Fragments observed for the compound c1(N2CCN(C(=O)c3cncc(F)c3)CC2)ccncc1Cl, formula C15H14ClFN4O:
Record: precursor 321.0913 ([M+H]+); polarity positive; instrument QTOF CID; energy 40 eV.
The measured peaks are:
s (>30%): 124.0196 [C6H3FNO+], 193.0777
m (5-30%): 96.0246 [C5H3FN+], 127.0186, 149.0514 [C8H6FN2+], 155.0372 [C7H8ClN2+], 321.0913 [C15H15ClFN4O+]
w (<5%): 70.0651 [C4H8N+], 114.0106 [C5H5ClN+], 126.0350 [C6H5FNO+], 150.0352 [C8H5FNO+], 152.0510 [C8H7FNO+], 173.0716 [C10H9N2O+]
CCS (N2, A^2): 175.7
